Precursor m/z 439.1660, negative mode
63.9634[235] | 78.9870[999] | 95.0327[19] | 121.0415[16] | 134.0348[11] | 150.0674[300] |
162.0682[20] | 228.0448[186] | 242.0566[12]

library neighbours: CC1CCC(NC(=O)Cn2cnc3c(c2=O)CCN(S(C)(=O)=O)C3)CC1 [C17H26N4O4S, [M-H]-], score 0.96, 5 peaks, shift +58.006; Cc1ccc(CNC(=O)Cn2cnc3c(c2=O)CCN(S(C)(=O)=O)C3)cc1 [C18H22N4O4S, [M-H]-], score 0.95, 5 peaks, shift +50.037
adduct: [M+HCOO]-
candidate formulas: C18H26N4O4S (+0.8 ppm), C12H26ClF3N6O3 (-7.4 ppm), C11H27FN4O10 (-8.4 ppm); 110 CHNOPSFCl formulas within 10 ppm
formula: C18H26N4O4S
smiles: CS(=O)(=O)N1CCc2c(ncn(CC(=O)NCCC3=CCCCC3)c2=O)C1
instrument: Bruker timsTOF Pro 2
collision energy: 60 eV
ccs: 198.3
